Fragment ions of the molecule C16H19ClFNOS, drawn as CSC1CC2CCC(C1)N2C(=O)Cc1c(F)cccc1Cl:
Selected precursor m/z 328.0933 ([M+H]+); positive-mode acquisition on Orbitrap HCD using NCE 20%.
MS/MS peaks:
```
> peak 110.096 / 571 C7H12N+
> peak 158.100 / 66 C8H16NS+
> peak 280.090 / 184 C15H16ClFNO+
> peak 328.093 / 1000 C16H20ClFNOS+
```
